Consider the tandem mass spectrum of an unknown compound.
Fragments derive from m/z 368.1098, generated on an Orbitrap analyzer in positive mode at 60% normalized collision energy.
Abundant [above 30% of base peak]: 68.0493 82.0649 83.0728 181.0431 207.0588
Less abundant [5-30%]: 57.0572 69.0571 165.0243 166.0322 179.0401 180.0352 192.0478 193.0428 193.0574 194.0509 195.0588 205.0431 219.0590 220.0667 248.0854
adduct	[M+H]+
formula	C16H21N3O3S2
smiles	COc1ccc2sc(N3CCCN(S(=O)(=O)C4CC4)CC3)nc2c1
